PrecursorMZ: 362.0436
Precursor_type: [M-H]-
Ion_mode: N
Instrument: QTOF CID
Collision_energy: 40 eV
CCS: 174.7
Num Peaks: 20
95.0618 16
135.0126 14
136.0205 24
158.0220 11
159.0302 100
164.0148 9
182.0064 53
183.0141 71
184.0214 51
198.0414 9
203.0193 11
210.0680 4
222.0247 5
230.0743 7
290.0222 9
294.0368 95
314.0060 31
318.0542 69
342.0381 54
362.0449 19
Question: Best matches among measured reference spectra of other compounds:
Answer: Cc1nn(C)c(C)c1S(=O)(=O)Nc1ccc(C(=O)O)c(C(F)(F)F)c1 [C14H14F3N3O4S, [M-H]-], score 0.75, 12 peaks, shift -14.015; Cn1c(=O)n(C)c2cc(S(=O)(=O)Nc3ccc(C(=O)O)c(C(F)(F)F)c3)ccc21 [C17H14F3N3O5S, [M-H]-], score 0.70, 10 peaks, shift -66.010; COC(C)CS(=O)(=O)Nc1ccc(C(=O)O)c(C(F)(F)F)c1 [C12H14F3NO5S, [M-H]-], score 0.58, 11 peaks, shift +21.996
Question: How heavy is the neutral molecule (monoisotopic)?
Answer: 363.0501
Question: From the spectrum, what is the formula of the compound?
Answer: C13H12F3N3O4S
Question: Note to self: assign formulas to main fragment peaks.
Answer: 342.0381 C13H10F2N3O4S-; 318.0542 C12H11F3N3O2S-; 314.0060 C11H6F2N3O4S-; 184.0214 C8H4F2NO2-; 182.0064 C8H2F2NO2-
Question: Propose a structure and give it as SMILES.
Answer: FC(F)(F)c1cc(NS(=O)(=O)c2cnn(CC)c2)ccc1C(=O)O
Question: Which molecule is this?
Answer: 4-(1-ethyl-1H-pyrazole-4-sulfonamido)-2-(trifluoromethyl)benzoic acid
